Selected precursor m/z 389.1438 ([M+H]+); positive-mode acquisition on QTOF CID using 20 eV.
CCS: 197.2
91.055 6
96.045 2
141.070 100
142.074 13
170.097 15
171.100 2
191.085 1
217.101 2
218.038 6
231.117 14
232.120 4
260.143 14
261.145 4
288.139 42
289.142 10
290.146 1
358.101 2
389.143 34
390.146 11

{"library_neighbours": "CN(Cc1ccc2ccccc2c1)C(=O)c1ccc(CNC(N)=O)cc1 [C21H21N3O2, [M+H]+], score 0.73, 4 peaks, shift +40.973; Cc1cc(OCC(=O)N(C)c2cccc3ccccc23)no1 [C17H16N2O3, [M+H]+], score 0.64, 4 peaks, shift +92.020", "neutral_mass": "388.1358", "formula": "C22H20N4OS", "fragments": "288.139 C20H18NO+; 260.143 C19H18N+; 170.097 C12H12N+; 141.070 C11H9+; 91.055 C7H7+", "groups": "amide, thioether, benzene ring", "smiles": "CN(Cc1ccc2ccccc2c1)C(=O)c1ccc(CSc2nnc[nH]2)cc1"}
